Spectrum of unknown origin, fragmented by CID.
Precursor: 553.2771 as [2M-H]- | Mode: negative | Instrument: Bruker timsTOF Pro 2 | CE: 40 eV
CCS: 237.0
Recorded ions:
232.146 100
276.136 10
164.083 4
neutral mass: 277.1426
precursor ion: C28H37N6O6-
fragments: 276.136 C14H18N3O3-; 232.146 C13H18N3O-; 164.083 C8H10N3O-
formula: C14H19N3O3
rdbe: 7
groups: carboxylic acid, amide, pyrazole
smiles: Cn1nccc1C(NC(=O)C1CCC=CCC1)C(=O)O
name: 2-[(cyclohept-4-en-1-yl)formamido]-2-(1-methyl-1H-pyrazol-5-yl)acetic acid
